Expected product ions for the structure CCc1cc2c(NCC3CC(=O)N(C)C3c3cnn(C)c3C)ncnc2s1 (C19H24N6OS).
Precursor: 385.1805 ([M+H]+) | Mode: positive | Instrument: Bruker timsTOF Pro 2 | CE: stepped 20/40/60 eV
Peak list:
HIGH [>30%]	110.0610 [C6H8NO+], 192.0598 [C9H10N3S+], 194.1296 [C10H16N3O+], 206.1296 [C11H16N3O+], 385.1812 [C19H25N6OS+]
MID [5-30%]	109.0771 [C6H9N2+], 135.0925 [C8H11N2+], 147.0928 [C9H11N2+], 149.1083 [C9H13N2+], 163.0333 [C8H7N2S+], 163.0876 [C9H11N2O+], 175.0877 [C10H11N2O+], 177.0366, 289.1124 [C14H17N4OS+], 354.1392 [C18H20N5OS+]
LOW [<5%]	118.0659 [C8H8N+], 148.0098 [C7H4N2S+], 150.0258 [C7H6N2S+], 180.0603 [C8H10N3S+], 258.0702 [C13H12N3OS+]
